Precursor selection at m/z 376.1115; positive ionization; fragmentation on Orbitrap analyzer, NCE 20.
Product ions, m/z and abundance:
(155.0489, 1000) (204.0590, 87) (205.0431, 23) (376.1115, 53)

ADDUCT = [M+H]+
CANDIDATE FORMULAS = C21H17N3O2S (+0.2 ppm), C19H11F2N7 (-0.5 ppm), C13H19ClFN7OS (-0.6 ppm), C11H23FN3O6PS (+3.5 ppm), C13H21F3NO6P (-4.4 ppm); 65 CHNOPSFCl formulas within 5 ppm
FORMULA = C21H17N3O2S
PRECURSOR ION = C21H18N3O2S+
FRAGMENTS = 204.0590 C10H10N3S+, 155.0489 C11H7O+
SMILES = O=C(NCCNC(=O)c1cccc2ccccc12)c1nc2ccccc2s1
